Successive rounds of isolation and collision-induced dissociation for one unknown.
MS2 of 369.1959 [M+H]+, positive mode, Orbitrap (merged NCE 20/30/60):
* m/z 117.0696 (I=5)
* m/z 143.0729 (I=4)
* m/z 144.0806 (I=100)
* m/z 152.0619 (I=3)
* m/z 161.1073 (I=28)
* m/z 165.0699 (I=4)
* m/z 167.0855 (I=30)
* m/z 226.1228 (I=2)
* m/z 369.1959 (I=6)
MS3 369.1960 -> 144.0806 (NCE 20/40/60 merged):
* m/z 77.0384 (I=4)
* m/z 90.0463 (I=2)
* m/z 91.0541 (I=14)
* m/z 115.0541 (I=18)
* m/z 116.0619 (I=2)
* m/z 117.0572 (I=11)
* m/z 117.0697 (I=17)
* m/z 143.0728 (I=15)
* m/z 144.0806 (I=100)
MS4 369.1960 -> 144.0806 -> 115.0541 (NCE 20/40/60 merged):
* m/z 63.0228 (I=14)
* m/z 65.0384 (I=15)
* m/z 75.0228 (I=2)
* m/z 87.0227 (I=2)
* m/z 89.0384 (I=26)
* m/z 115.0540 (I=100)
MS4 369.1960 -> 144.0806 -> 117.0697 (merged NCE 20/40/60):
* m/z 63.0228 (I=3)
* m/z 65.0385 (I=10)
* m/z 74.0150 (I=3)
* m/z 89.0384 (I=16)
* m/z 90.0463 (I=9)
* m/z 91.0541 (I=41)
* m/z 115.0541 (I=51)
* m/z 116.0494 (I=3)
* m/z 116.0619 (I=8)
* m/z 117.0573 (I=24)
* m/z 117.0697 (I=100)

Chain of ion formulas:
C25H25N2O+ -(C15H15NO)-> C10H10N+ -(CH3N)-> C9H7+
C25H25N2O+ -(C15H15NO)-> C10H10N+ -(CHN)-> C9H9+
- From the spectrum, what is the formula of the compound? C25H24N2O
- Structure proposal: O=C(CC(c1ccccc1)c1ccccc1)NCCc1c[nH]c2ccccc12
